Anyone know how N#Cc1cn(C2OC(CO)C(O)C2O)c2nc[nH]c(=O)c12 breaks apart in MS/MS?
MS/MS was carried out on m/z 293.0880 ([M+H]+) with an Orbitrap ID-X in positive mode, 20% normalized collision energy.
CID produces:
INTENSE [>30%]: 161.0458 [C7H5N4O+]
MODERATE [5-30%]: 100.0754
FAINT [<5%]: 57.0332 [C3H5O+] 85.0281 [C4H5O2+] 115.0387 [C5H7O3+] 133.0494 [C5H9O4+] 293.0893 [C12H13N4O5+]
